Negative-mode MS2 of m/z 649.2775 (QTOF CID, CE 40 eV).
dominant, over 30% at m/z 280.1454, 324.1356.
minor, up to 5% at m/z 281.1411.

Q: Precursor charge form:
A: [2M-H]-
Q: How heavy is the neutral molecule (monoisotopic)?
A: 325.1426
Q: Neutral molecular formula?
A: C18H19N3O3
Q: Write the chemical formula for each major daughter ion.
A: 324.1356 C18H18N3O3-, 280.1454 C17H18N3O-
Q: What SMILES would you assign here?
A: Cc1nc(-c2ccccc2)ncc1C(=O)N1CCCCC1C(=O)O
